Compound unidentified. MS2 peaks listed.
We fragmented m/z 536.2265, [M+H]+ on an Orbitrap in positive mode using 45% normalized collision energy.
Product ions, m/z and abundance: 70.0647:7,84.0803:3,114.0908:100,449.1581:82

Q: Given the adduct [M+H]+, what is the neutral mass? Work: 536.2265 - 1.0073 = 535.2192 Da.
Accurate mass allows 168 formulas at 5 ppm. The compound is C29H28F3N5O2 (-0.5 ppm, 17 rings plus double bonds).
MS2 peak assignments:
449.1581 C25H20F3N4O+, loss of morpholine (C4H9NO)
114.0908 C6H12NO+, loss of C23H17F3N4O
84.0803 C5H10N+, loss of C24H19F3N4O2
70.0647 C4H8N+, loss of C25H21F3N4O2
Suggested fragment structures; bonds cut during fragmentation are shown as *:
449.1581 *CCNc1ncc2cc(-c3cc(C(=O)Nc4cccc(C(F)(F)F)c4)ccc3C)ccc2n1
114.0908 *CCN1CCOCC1
The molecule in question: AMG-47a (C29H28F3N5O2), SMILES c1cc(NC(=O)c2ccc(C)c(-c3ccc4nc(NCCN5CCOCC5)ncc4c3)c2)cc(C(F)(F)F)c1.
